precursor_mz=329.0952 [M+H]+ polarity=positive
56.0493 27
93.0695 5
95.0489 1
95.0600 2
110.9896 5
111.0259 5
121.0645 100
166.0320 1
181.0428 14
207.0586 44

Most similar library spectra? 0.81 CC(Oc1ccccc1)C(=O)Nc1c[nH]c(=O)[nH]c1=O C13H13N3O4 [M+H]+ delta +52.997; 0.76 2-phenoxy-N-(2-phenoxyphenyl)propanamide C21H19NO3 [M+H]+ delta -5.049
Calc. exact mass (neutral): 328.0882
Determine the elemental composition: C17H16N2O3S
Canonical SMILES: CC(Oc1ccccc1)C(=O)NCc1cc(-c2cccs2)on1
Which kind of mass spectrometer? Orbitrap ID-X
CE: NCE 30
